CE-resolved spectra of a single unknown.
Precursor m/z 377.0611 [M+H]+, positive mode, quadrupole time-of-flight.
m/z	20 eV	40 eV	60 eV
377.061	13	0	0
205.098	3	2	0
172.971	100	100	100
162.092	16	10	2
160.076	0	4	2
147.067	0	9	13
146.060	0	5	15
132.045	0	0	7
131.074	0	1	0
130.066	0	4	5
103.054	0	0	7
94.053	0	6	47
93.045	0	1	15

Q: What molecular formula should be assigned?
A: C16H17BrN4O2
Q: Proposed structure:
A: COc1ccc(C(NC(=O)Nc2ccncc2Br)C2CC2)cn1
Q: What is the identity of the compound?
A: 1-(3-bromopyridin-4-yl)-3-[cyclopropyl(6-methoxypyridin-3-yl)methyl]urea
